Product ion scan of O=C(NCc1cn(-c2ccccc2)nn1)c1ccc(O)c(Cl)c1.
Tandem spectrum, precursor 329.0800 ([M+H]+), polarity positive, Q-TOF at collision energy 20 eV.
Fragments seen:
130.066:100 175.099:95[C9H11N4+] 154.990:94[C7H4ClO2+] 329.081:54[C16H14ClN4O2+] 148.076:12 147.093:7 172.017:5[C7H7ClNO2+] 283.064:4 301.075:2
Ion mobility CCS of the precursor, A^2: 178.4
